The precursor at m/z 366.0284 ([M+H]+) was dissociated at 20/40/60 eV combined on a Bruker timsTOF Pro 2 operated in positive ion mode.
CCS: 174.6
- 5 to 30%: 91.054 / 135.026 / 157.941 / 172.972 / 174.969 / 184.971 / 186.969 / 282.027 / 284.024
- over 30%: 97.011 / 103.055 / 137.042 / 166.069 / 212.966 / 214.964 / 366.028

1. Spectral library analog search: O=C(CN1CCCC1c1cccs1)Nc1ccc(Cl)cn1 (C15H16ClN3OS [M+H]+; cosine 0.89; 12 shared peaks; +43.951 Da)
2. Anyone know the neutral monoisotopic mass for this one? 365.0197
3. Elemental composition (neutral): C15H16BrN3OS
4. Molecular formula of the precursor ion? C15H17BrN3OS+
5. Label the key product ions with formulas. 212.966 C7H6BrN2O+; 137.042 C8H9S+; 97.011 C5H5S+
6. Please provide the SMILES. O=C(CN1CCCC1c1cccs1)Nc1ccc(Br)cn1
